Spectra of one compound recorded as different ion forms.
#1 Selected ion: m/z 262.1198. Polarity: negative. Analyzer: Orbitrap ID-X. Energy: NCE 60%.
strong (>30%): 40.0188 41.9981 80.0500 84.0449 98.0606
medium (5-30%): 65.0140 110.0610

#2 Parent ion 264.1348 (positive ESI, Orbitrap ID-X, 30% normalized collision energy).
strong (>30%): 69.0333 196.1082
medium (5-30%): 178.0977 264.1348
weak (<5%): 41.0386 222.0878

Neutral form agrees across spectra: 263.1271 from 262.1198 as [M-H]-; 263.1275 from 264.1348 as [M+H]+.
Question: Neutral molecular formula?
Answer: C13H17N3O3
Question: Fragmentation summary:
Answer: from the [M+H]+ precursor, 196.1082 C9H14N3O2+, 178.0977 C9H12N3O+, 69.0333 C4H5O+
Question: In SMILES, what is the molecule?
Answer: O=C(O)c1cc(C2CCN(C(=O)C3CC3)CC2)[nH]n1
